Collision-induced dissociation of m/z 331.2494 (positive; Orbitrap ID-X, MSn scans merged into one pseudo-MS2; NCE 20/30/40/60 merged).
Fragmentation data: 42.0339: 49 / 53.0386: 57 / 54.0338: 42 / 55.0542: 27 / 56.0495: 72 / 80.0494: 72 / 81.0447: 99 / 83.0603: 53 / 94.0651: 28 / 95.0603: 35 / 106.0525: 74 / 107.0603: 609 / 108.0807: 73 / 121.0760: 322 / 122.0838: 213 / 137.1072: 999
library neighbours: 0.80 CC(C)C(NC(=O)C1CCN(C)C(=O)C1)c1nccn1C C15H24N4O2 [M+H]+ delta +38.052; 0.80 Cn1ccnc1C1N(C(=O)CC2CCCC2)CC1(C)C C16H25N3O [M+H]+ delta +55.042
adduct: [M+H]+
formula: C19H30N4O
precursor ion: C19H31N4O+
fragments: 137.1072 C8H13N2+, 122.0838 C7H10N2+, 121.0760 C7H9N2+, 107.0603 C6H7N2+, 81.0447 C4H5N2+
rdbe: 7
smiles: Cn1ccnc1C1N(C(=O)NCC(C)(C)C2=CCCC2)CC1(C)C
